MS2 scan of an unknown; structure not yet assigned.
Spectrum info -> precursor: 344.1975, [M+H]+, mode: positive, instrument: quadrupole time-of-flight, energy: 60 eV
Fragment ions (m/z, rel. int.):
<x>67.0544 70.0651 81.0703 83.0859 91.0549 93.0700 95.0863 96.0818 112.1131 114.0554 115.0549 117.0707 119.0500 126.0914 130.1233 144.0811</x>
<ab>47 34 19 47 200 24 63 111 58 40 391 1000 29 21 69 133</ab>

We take [M+H]+, so the intact neutral weighs 344.1975 - 1.0073 = 343.1902 Da.
Elemental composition C19H25N3O3 (+1.8 ppm, RDBE 9), picked from 40 formulas within 10 ppm.
Reading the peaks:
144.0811 C10H10N+, loss of C9H16N2O3
130.1233 C7H16NO+, loss of C12H10N2O2
112.1131 C7H14N+, loss of C12H12N2O3
96.0818 C6H10N+, loss of C13H16N2O3
95.0863 C7H11+, loss of C12H15N3O3
91.0549 C7H7+, loss of C12H19N3O3
83.0859 C6H11+, loss of C13H15N3O3
Cleavage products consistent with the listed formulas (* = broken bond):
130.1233 *N1CCC(C)(CO)CC1
112.1131 *CC1(C)CCN(*)CC1
96.0818 *N1CCC(*)(C)CC1
91.0549 *c1ccc(C)cc1
Hence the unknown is Cc1ccc(-c2nc(CNC(=O)N3CCC(C)(CO)CC3)co2)cc1, corresponding to C19H25N3O3.
